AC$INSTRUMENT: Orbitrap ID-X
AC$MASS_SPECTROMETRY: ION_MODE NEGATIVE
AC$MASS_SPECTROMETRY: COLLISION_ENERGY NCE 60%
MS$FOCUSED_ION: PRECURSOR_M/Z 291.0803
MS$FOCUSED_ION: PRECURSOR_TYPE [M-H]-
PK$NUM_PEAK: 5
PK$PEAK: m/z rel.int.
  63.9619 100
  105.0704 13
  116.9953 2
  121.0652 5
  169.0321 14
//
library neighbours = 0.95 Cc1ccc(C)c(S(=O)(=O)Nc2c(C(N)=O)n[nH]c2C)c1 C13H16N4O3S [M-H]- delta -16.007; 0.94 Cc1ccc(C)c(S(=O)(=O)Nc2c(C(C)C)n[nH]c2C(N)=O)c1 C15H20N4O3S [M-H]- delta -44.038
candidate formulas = C13H18ClFO4 (-0.6 ppm), C14H16N2O3S (-2.0 ppm), C14H13F5O (-3.7 ppm); 25 CHNOPSFCl formulas within 5 ppm
formula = C14H16N2O3S
fragments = 169.0321 C8H9O2S-, 105.0704 C8H9-, 63.9619 O2S-
groups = sulfonamide; benzene ring
smiles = Cc1ccc(S(=O)(=O)Nc2nocc2C2CC2)cc1C
